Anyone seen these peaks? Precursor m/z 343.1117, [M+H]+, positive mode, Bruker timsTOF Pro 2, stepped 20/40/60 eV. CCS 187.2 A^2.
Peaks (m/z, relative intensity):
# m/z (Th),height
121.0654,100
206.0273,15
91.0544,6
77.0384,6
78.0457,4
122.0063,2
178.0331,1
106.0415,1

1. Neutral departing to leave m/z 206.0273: C8H11NO
2. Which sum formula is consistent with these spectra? C18H18N2O3S
3. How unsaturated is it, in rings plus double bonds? 11
4. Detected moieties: amide, lactam, methoxy, thioether, benzene ring
5. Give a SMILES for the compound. COc1ccc(CNC(=O)c2ccc3c(c2)NC(=O)C(C)S3)cc1
